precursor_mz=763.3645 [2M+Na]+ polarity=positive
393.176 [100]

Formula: C19H25F3N2O2
Precursor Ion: C38H50F6N4NaO4+
Instrument: Bruker timsTOF Pro 2
Collision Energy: 40 eV
Ccs: 270.0
